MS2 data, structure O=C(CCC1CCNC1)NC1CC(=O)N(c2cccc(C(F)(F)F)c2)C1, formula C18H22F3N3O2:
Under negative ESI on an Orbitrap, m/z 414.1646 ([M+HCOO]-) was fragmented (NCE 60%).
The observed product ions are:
41.998:225 44.998:999 52.019:94 141.103:455 145.026:192 160.037:90 184.037:86 201.064:121 226.048:451
